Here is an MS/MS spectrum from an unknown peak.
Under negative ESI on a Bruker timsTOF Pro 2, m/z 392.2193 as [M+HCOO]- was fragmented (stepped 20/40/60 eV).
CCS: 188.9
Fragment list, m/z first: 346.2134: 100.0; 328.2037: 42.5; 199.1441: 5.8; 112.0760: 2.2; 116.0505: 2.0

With [M+HCOO]- as the ion type, we get M = 392.2193 - 44.9982 = 347.2211.
Of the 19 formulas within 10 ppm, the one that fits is C19H29N3O3 (+0.6 ppm, RDBE 7).
Sub-formulas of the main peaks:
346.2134 C19H28N3O3-, loss of formic acid from the adduct (CH2O2)
328.2037 C19H26N3O2-, loss of CH4O3
199.1441 C10H19N2O2-, loss of C10H11NO3
Fragments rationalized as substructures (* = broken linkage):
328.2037 *C1Cc2ccccc2N(CC(=O)NCC(C)(C)N2CCOCC2)C1
199.1441 *CC(=O)NCC(C)(C)N1CCOCC1
Correct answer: CC(C)(CNC(=O)CN1CC(O)Cc2ccccc21)N1CCOCC1 with formula C19H29N3O3
